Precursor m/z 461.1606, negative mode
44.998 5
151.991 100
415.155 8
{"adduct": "[M+HCOO]-", "candidate_formulas": "C13H27Cl2FN8O2 (+1.4 ppm), C21H25ClN4O3 (+2.1 ppm), C20H25N4O4P (+2.5 ppm); 81 CHNOPSFCl formulas within 5 ppm", "formula": "C21H25ClN4O3", "fragments": "415.155 C21H24ClN4O3-; 151.991 C7H3ClNO-", "neutral_losses": "CH2O2 (formic acid from the adduct) to 415.155", "rdbe": "11", "smiles": "CC1(C)C(NC(=O)c2cnn(CCO)c2)C(C)(C)C1Oc1ccc(C#N)c(Cl)c1", "name": "Androgen receptor antagonist 1", "instrument": "Orbitrap ID-X", "collision_energy": "NCE 20%"}
